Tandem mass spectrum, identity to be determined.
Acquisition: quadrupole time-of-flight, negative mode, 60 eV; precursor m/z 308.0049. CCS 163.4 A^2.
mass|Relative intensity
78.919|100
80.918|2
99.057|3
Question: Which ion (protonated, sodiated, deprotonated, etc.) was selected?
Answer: [M-H]-
Question: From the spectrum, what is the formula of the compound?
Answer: C12H12BrN3O2
Question: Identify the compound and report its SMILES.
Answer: C(C(=O)NCC)c1nc(-c2cccc(Br)c2)no1
